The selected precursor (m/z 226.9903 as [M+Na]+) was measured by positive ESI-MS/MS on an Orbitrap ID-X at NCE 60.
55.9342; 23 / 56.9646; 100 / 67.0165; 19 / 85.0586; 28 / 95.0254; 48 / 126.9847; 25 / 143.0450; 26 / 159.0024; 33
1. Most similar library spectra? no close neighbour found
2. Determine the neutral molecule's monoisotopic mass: 204.0010
3. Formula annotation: C7H9O3PS
4. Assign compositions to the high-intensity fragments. 159.0024 C6H8OPS+; 126.9847 C5H3O2S+
5. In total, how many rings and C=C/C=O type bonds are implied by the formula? 4
6. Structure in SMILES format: CP(C)(=O)c1ccc(C(=O)O)s1
7. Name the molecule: 5-(Dimethylphosphoryl)thiophene-2-carboxylic acid
